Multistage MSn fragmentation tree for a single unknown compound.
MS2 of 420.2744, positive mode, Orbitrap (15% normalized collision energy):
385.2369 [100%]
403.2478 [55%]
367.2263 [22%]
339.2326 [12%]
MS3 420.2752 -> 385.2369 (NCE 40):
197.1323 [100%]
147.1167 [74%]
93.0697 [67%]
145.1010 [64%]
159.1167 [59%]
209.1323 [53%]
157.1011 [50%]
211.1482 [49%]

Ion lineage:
C24H38NO5+ -(H5NO)-> C24H33O4+
State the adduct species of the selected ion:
[M+NH4]+
Which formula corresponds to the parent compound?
C24H34O5
Any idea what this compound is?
dehydrocholic acid
What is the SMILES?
CC(CCC(=O)O)C1CCC2C3C(=O)CC4CC(=O)CCC4(C)C3CC(=O)C12C
